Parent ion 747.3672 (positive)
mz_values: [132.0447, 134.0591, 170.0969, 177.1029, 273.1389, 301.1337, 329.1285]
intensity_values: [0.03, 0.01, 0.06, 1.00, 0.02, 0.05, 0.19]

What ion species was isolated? [2M+H]+. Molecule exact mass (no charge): 373.1790. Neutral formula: C23H23N3O2. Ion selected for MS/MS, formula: C46H47N6O4+. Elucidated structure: C(=O)(CNc1cccc(C(=O)N(C)C)c1)Nc1ccccc1-c1ccccc1. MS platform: Bruker timsTOF Pro 2. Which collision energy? 60 eV. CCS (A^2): 263.8.
